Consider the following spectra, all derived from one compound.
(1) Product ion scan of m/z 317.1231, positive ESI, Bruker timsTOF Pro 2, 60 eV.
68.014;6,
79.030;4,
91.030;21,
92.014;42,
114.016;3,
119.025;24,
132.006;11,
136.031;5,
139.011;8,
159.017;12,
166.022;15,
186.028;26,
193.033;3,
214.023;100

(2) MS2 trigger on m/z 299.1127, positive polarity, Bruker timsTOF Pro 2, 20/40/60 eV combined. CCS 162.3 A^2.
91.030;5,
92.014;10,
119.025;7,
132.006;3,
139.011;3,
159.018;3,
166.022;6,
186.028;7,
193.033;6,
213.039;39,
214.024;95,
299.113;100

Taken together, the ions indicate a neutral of 316.1158 from 317.1231 as [M+H]+; 316.1160 from 299.1127 as [M+H-H2O]+.
Question: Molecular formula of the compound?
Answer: C13H15F3N4O2
Question: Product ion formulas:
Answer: from the [M+H-H2O]+ precursor, 214.024 C8H3F3N3O+, 213.039 C8H4F3N4+, 186.028 C7H3F3N3+
Question: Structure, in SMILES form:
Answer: CC(C)C(CO)NC(=O)c1nc(C(F)(F)F)n2ccncc12
